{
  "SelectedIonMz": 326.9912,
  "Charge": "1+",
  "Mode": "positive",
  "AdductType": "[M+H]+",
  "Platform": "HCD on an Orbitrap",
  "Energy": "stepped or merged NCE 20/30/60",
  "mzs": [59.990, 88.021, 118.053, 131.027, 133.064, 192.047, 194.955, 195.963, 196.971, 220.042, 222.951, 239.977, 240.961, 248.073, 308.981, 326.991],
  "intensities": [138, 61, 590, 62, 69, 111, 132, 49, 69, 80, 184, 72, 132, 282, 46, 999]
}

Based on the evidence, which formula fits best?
C11H11BrN4OS
Peak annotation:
308.981 C11H10BrN4S+, 248.073 C11H12N4OS+, 220.042 C9H8N4OS+
What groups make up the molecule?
aniline nitrogen, thioether, benzene ring, aryl bromide
SMILES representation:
CCSc1nc(=O)c(-c2cc(Br)ccc2N)n[nH]1
